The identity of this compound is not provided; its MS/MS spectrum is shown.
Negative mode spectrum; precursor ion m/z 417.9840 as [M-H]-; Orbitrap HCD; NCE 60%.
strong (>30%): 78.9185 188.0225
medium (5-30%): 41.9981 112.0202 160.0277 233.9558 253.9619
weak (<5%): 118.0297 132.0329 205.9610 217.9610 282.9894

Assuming [M-H]-, subtracting the adduct gives 417.9840 + 1.0073 = 418.9913 Da for the neutral.
Allowing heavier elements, C17H11BrFN3O4 fits at -1.0 ppm (RDBE 13).
Assigned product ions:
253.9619 C10H6BrFNO-, loss of C7H4N2O3
188.0225 C9H4N2O3-, loss of C8H6BrFNO
160.0277 C8H4N2O2-, loss of C9H6BrFNO2
78.9185 Br-, loss of C17H10FN3O4; bromide
41.9981 CNO-, loss of C16H10BrFN2O3; cyanate
Fragment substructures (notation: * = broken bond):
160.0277 *c1cccn1C1(*)CC(=O)NC1=O
Identified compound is Ranirestat; C17H11BrFN3O4; O=C1CC2(C(=O)N1)C(=O)N(Cc1ccc(Br)cc1F)C(=O)c1cccn12
Any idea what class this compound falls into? Halobenzenes
